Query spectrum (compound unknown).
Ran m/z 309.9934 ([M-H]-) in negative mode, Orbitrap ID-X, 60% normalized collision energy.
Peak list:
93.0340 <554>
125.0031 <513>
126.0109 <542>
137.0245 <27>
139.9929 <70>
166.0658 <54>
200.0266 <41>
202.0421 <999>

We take [M-H]-, so the intact neutral weighs 309.9934 + 1.0073 = 311.0007 Da.
formula_candidates=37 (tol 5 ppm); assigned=C13H10ClNO4S; error=-4.0 ppm; rdbe=9
Proposed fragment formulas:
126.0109 C6H5ClN-, loss of C7H4O4S
93.0340 C6H5O-, loss of C7H4ClNO3S
Each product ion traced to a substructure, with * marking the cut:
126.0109 *Nc1ccc(Cl)cc1
Final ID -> O=C(O)c1ccc(S(=O)(=O)Nc2ccc(Cl)cc2)cc1 | C13H10ClNO4S
